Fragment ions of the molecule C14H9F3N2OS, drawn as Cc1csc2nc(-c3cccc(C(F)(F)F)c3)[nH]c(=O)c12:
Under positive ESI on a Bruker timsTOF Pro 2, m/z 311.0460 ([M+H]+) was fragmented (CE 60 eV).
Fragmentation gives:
strong (>30%): 172.038 145.026 [C7H4F3+]
medium (5-30%): 85.011 140.017 152.031 112.022
weak (<5%): 78.034 95.029 125.020 [C7H3F2+] 68.050
CCS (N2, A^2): 165.7
